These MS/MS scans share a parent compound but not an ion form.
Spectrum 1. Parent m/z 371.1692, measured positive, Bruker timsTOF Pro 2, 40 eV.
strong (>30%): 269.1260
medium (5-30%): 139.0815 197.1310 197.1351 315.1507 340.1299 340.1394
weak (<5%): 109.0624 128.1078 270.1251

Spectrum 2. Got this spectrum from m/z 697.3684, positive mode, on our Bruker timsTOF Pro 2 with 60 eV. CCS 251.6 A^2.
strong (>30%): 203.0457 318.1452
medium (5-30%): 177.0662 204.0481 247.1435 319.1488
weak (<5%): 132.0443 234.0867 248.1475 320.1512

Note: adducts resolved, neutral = 348.1800 from 371.1692 as [M+Na]+, 348.1806 from 697.3684 as [2M+H]+.
Formula	C17H24N4O4
Fragments	from the [2M+H]+ precursor, 318.1452 C16H20N3O4+; 247.1435 C14H19N2O2+; 234.0867 C11H12N3O3+; 203.0457 C10H7N2O3+; 177.0662 C9H9N2O2+
Smiles	CNC(=O)NC(=O)CNc1cccc(C(=O)N2CCC(CO)CC2)c1
